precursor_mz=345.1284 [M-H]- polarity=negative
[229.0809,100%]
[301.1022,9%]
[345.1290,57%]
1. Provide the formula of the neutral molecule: C18H22N2O3S
2. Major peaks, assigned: 301.1022 C16H17N2O2S-; 229.0809 C13H13N2S-
3. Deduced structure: Cc1sc(NC(=O)C(C)(O)C(C)O)nc1-c1ccc2c(c1)CCC2
4. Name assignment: N-[4-(2,3-dihydro-1H-inden-5-yl)-5-methyl-1,3-thiazol-2-yl]-2,3-dihydroxy-2-methylbutanamide
5. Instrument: Bruker timsTOF Pro 2
6. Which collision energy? 20 eV
7. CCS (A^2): 194.1
